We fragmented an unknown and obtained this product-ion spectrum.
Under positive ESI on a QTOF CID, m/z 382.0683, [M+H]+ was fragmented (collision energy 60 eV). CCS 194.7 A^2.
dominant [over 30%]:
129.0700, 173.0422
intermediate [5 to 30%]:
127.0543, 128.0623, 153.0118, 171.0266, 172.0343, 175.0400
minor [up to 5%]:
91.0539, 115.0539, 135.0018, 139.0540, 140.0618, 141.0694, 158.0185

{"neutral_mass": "381.0606", "precursor_ion": "C19H16N3O2S2+", "fragments": "173.0422 C11H9S+, 172.0343 C11H8S+, 171.0266 C11H7S+", "formula": "C19H15N3O2S2", "rdbe": "14", "groups": "amide, benzene ring, thiophene, pyrimidine", "smiles": "O=C(Cn1cnc2ccsc2c1=O)NC(c1ccccc1)c1cccs1"}
